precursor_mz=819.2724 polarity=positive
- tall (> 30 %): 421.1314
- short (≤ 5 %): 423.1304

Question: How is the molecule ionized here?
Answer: [2M+Na]+
Question: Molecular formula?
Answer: C20H22N4O3S
Question: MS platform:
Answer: Bruker timsTOF Pro 2
Question: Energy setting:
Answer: 20 eV
Question: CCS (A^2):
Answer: 262.6
